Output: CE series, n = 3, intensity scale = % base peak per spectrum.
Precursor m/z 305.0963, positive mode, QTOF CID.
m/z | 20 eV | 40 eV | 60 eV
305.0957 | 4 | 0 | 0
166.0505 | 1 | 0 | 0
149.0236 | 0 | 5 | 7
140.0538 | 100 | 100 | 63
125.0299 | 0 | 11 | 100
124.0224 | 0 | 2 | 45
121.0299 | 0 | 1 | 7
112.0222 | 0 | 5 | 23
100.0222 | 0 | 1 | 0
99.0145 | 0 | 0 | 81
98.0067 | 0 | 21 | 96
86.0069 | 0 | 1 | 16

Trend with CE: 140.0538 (C7H10NS+) dominant early, 125.0299 (C6H7NS+) dominant late.
- What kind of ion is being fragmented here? [M+H]+
- Fragmentation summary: 140.0538 C7H10NS+; 125.0299 C6H7NS+; 124.0224 C6H6NS+; 112.0222 C5H6NS+; 86.0069 C3H4NS+
- Give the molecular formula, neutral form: C15H16N2O3S
- Identify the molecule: 4-{[2-(1,3-thiazol-2-yl)butan-2-yl]carbamoyl}benzoic acid
- Predicted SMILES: CCC(C)(NC(=O)c1ccc(C(=O)O)cc1)c1nccs1
